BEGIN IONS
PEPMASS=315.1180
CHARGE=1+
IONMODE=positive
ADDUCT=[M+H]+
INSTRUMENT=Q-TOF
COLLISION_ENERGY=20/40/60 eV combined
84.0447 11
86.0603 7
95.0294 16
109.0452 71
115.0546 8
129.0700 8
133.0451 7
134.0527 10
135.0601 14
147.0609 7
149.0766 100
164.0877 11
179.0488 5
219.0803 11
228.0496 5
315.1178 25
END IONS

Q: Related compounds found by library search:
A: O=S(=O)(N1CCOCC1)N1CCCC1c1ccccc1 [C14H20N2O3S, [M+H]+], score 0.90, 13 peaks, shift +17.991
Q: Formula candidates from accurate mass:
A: C16H23ClO2S (0.0 ppm), C13H18N2O7 (-2.2 ppm), C14H19FN2O3S (+2.2 ppm), C12H21F3N2S2 (+2.9 ppm), C9H22N4O4S2 (+7.9 ppm); 51 CHNOPSFCl formulas within 10 ppm
Q: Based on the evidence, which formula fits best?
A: C14H19FN2O3S
Q: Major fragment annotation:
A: 219.0803 C8H15N2O3S+; 164.0877 C10H11FN+; 149.0766 C10H10F+; 135.0601 C9H8F+; 134.0527 C9H7F+; 109.0452 C7H6F+; 95.0294 C6H4F+; 84.0447 C4H6NO+
Q: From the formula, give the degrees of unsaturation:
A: 6
Q: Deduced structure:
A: O=S(=O)(N1CCOCC1)N1CCCC1c1ccc(F)cc1
